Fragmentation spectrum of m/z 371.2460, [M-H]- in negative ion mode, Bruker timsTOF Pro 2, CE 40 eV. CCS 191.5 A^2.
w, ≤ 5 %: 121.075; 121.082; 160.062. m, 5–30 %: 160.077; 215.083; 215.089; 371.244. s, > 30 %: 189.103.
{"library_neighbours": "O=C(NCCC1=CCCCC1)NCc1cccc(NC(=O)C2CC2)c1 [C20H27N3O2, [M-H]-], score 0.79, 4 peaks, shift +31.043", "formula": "C21H32N4O2", "fragments": "215.083 C12H11N2O2-, 189.103 C11H13N2O-, 160.077 C10H10NO-", "groups": "amide; secondary amine; urea; benzene ring; piperidine", "smiles": "CC1(C)CC(NC(=O)NCc2cccc(NC(=O)C3CC3)c2)CC(C)(C)N1"}
